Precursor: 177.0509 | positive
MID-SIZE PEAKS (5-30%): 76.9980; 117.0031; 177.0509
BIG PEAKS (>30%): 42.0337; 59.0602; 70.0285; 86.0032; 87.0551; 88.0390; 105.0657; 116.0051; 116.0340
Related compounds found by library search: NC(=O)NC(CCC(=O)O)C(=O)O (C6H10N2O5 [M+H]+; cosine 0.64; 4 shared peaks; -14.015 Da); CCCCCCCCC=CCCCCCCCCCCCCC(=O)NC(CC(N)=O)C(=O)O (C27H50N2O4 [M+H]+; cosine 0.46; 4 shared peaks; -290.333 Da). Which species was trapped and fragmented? [M+H]+. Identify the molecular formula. C5H8N2O5. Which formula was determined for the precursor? C5H9N2O5+. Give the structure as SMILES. O=C(O)C(N)CNC(=O)C(=O)O. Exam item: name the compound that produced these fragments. Dencichin. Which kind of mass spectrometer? Orbitrap ID-X, MSn scans merged into one pseudo-MS2. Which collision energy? NCE 15/20/40/60 merged.
